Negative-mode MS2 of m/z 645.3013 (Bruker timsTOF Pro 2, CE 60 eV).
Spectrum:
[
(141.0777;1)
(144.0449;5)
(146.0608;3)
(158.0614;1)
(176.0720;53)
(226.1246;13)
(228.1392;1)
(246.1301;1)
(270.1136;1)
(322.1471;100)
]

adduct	[2M-H]-
formula	C17H22FNO4
fragments	226.1246 C12H17FNO2-, 176.0720 C10H10NO2-, 144.0449 C9H6NO-
groups	carboxylic acid, amide, methoxy, benzene ring, piperidine, aryl fluoride
smiles	O=C(N1CCC(CC(=O)O)CC1)C(C)(OC)c1ccccc1F
name	2-{1-[2-(2-fluorophenyl)-2-methoxypropanoyl]piperidin-4-yl}acetic acid
